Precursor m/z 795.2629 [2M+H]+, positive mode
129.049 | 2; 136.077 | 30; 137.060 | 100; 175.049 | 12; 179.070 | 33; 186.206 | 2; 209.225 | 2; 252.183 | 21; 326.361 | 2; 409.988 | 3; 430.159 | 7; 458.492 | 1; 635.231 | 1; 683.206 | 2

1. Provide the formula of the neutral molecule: C20H19N3O6
2. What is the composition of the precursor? C40H39N6O12+
3. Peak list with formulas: 179.070 C10H11O3+, 137.060 C8H9O2+, 136.077 C8H10NO+
4. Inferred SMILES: COc1ccc(C(CC(=O)O)NC(=O)Cn2c(=O)[nH]c3ccccc3c2=O)cc1
5. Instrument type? Bruker timsTOF Pro 2
6. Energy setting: 60 eV
7. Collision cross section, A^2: 282.0
